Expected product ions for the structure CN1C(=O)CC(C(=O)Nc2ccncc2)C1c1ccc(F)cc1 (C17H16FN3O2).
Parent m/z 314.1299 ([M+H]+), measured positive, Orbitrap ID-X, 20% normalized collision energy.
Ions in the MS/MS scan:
over 30%	177.0658 [C9H9N2O2+]
5 to 30%	121.0396 [C6H5N2O+], 138.0713 [C8H9FN+], 149.0709 [C8H9N2O+], 314.1299 [C17H17FN3O2+]
up to 5%	95.0605 [C5H7N2+], 96.0443 [C5H6NO+]
